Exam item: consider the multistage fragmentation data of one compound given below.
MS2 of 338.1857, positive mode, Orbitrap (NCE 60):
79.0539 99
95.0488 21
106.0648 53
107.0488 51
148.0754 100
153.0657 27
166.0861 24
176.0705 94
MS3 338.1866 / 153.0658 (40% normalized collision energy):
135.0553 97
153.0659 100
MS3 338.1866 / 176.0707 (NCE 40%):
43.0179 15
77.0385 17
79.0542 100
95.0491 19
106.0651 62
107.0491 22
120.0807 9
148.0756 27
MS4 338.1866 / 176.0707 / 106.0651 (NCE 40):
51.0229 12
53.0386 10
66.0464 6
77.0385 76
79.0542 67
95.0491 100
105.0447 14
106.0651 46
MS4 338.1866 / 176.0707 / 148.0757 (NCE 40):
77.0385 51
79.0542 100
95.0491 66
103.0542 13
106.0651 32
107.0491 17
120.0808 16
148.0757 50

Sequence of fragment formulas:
C20H24N3O2+, minus C10H14N2 gives C10H10NO2+, minus C3H2O2 gives C7H8N+
C20H24N3O2+, minus C10H14N2 gives C10H10NO2+, minus CO gives C9H10NO+
Q: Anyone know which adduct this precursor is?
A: [M+H]+
Q: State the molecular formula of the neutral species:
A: C20H23N3O2
Q: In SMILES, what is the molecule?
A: c1(N2CCN(C(=O)c3ccc(C)c(NC(C)=O)c3)CC2)ccccc1
